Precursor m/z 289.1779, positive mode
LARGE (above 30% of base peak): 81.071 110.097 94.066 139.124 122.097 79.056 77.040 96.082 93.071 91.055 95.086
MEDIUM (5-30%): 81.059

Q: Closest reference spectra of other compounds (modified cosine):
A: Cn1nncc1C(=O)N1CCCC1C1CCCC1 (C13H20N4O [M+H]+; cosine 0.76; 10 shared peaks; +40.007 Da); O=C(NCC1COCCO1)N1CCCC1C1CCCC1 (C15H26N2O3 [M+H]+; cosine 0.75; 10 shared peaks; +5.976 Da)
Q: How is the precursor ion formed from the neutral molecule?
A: [M+H]+
Q: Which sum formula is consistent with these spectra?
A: C14H20N6O
Q: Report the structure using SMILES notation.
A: Cn1ccn2c(CN3CC(N)C4(CCC4)C3)nnc2c1=O
Q: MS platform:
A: Bruker timsTOF Pro 2
Q: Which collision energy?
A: 60 eV
Q: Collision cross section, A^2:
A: 170.0
